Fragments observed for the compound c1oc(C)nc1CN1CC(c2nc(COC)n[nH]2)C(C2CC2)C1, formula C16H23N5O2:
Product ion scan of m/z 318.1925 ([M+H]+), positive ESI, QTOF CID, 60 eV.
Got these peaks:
major at m/z 68.0499 [C4H6N+] 79.0544 [C6H7+] 80.0497 [C5H6N+] 91.0544 [C7H7+] 92.0495 94.0654 [C6H8N+] 96.0448 [C5H6NO+] 106.0652 [C7H8N+] 107.0723 [C7H9N+] 118.0651 120.0811 [C8H10N+] 122.0969 [C8H12N+] 133.0639 133.0764 [C8H9N2+] 134.0710 [C7H8N3+] 162.1033 [C9H12N3+].
Ion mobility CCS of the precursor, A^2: 177.6
